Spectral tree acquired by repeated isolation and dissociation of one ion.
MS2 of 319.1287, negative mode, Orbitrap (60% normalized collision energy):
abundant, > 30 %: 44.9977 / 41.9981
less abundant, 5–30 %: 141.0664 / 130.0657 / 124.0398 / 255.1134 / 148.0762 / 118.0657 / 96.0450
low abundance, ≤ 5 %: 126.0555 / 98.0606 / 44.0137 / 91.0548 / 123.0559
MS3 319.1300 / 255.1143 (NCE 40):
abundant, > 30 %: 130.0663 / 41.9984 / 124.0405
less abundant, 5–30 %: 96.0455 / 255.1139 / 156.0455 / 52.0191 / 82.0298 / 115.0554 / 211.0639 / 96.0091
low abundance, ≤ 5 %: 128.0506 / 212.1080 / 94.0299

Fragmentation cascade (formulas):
C16H19N2O5-, minus CH4O3 gives C15H15N2O2-
1. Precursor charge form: [M+HCOO]-
2. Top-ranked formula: C15H18N2O3
3. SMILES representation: O=C1CC(C(=O)NC2c3ccccc3CC2O)CCN1
